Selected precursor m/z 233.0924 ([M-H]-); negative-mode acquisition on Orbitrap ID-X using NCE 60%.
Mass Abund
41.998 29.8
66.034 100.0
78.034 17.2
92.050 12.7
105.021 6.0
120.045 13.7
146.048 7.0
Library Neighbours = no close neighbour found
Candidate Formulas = C7H15ClN6O (+0.4 ppm), C6H15N6O2P (+1.1 ppm), C7H14F4N2O2 (+2.3 ppm), C12H14N2O3 (-3.3 ppm), C12H17ClF2 (+4.2 ppm); 6 CHNOPSFCl formulas within 5 ppm
Formula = C12H14N2O3
Fragments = 146.048 C8H6N2O-, 105.021 C6H3NO-, 92.050 C6H6N-, 78.034 C5H4N-, 66.034 C4H4N-, 41.998 CNO-
Diagnostic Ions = 41.998 = cyanate
Groups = carboxylic acid, amide, pyridine
Smiles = CC1(NC(=O)c2cccc(C(=O)O)n2)CCC1
